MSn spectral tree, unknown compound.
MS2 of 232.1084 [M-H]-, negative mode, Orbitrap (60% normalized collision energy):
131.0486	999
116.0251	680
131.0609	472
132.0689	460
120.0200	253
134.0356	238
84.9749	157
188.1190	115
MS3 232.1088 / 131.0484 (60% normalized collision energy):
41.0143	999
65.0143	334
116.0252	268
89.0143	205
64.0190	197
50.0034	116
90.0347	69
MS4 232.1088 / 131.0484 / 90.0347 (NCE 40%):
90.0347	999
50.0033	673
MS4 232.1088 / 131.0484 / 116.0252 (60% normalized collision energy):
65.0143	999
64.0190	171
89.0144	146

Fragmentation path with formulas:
C12H14N3O2-, minus C5H9O2 gives C7H5N3-, minus CHN2 gives C6H4N-
C12H14N3O2-, minus C5H9O2 gives C7H5N3-, minus CH3 gives C6H2N3-
{"formula": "C12H15N3O2", "smiles": "CCC(C)n1ncc2c(C(=O)O)cc(C)nc21", "name": "1-(butan-2-yl)-6-methyl-1H-pyrazolo[3,4-b]pyridine-4-carboxylic acid"}
